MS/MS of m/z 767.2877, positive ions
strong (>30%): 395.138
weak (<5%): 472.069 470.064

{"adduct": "[2M+Na]+", "formula": "C20H21FN2O4", "fragments": "395.138 C20H21FN2NaO4+", "rdbe": "11", "instrument": "Bruker timsTOF Pro 2", "collision_energy": "20/40/60 eV combined", "ccs": "278.4"}
